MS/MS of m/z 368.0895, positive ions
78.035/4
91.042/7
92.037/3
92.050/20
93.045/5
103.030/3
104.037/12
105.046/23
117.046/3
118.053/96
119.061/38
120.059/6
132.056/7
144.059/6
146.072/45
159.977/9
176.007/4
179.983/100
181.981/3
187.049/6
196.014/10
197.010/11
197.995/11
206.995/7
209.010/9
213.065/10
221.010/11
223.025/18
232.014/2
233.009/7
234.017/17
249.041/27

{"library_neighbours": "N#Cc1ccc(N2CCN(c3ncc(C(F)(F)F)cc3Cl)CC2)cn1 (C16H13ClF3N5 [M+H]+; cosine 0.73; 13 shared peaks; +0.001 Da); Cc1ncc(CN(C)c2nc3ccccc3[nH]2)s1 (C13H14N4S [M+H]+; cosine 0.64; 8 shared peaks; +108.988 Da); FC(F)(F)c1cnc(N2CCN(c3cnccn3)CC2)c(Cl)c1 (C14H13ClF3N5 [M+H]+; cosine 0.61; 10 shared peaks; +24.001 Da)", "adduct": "[M+H]+", "candidate_formulas": "C16H13ClF3N5 (+2.9 ppm), C18H19ClFNO2S (+3.6 ppm), C15H15ClFN5O3 (-6.9 ppm), C14H17F3NO5P (+7.0 ppm); 134 CHNOPSFCl formulas within 10 ppm", "formula": "C16H13ClF3N5", "fragments": "249.041 C10H9ClF3N2+; 223.025 C8H7ClF3N2+; 179.983 C6H2ClF3N+; 119.061 C7H7N2+; 105.046 C6H5N2+", "rdbe": "11", "smiles": "N#Cc1cc(N2CCN(c3ncc(C(F)(F)F)cc3Cl)CC2)ccn1", "instrument": "Bruker timsTOF Pro 2", "collision_energy": "60 eV", "ccs": "187.5"}
